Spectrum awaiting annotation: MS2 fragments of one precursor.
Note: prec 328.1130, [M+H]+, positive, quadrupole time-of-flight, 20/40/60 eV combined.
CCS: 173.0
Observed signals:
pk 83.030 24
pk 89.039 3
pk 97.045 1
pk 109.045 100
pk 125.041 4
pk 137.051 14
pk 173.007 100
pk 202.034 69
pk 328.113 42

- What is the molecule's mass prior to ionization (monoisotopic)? 327.1053
- Formula, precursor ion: C14H19FN3O3S+
- Hallmark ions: 109.045 = fluorobenzyl
- Which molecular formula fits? C14H18FN3O3S
- What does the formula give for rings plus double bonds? 7
- Annotated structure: c1cc(C)cc(S(=O)(=O)NCc2noc(C(C)(C)C)n2)c1F
- Which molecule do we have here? N-[(5-tert-butyl-1,2,4-oxadiazol-3-yl)methyl]-2-fluoro-5-methylbenzene-1-sulfonamide
